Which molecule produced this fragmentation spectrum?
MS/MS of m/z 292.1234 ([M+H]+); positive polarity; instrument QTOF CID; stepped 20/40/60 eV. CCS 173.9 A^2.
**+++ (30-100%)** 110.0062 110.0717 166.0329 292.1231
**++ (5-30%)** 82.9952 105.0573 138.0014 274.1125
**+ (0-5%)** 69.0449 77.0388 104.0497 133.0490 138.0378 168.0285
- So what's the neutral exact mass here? 291.1154
- Report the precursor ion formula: C13H18N5OS+
- Molecular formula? C13H17N5OS
- Functional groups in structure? amide; thioether; pyridine
- Any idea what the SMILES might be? CCSc1ccc(C(=O)NCCc2nncn2C)cn1
